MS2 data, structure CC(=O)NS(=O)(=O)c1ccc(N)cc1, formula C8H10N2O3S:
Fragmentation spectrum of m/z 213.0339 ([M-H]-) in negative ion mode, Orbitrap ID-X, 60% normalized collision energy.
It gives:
strong (>30%): 41.9981 [CNO-] 58.0293 [C2H4NO-] 63.9619 [O2S-]
medium (5-30%): 78.9728 [HNO2S-] 79.9568 [O3S-] 79.9805 [H2NO2S-] 87.0027
